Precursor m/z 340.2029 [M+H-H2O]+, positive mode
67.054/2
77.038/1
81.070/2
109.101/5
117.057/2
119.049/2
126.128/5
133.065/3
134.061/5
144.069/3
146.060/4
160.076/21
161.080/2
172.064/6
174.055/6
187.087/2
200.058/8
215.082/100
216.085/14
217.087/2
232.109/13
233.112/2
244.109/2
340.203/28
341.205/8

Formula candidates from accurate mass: C17H34ClF2NS (-1.9 ppm), C20H27N3O3 (+2.6 ppm), C18H24FN7 (-4.3 ppm); 41 CHNOPSFCl formulas within 10 ppm
Identify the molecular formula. C20H27N3O3
Major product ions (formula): 232.109 C12H14N3O2+; 215.082 C12H11N2O2+; 200.058 C11H8N2O2+; 172.064 C10H8N2O+; 144.069 C9H8N2+; 134.061 C8H8NO+; 126.128 C8H16N+; 109.101 C8H13+
Deduced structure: COc1cccc(-c2nc(C(=O)NCC3(C(O)C(C)C)CC3)c(C)[nH]2)c1
Instrument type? Bruker timsTOF Pro 2
Which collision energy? 20/40/60 eV combined
Collision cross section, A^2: 190.4
